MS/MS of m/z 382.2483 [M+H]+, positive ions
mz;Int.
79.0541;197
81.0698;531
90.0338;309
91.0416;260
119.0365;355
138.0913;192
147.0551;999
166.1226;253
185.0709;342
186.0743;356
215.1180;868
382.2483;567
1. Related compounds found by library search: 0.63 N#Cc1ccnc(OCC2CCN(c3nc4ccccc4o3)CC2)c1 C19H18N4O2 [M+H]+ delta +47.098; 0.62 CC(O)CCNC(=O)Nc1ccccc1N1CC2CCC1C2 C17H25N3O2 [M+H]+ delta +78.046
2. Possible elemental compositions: C15H35N5O4S (+0.1 ppm), C23H31N3O2 (-1.6 ppm), C18H31F4N3O (+1.8 ppm), C20H32FN3O3 (-4.6 ppm), C21H30F3N3 (+4.8 ppm); 17 CHNOPSFCl formulas within 5 ppm
3. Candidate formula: C23H31N3O2
4. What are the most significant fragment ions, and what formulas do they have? 215.1180 C13H15N2O+; 185.0709 C11H9N2O+; 147.0551 C8H7N2O+; 119.0365 C7H5NO+; 81.0698 C6H9+
5. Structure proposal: CC1(C2CC2)CCN(C(=O)C(=O)Nc2ccc(N3CC4CCC3C4)cc2)CC1
6. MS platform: Orbitrap ID-X, MSn scans merged into one pseudo-MS2
7. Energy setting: stepped or merged NCE 20/40/45/60
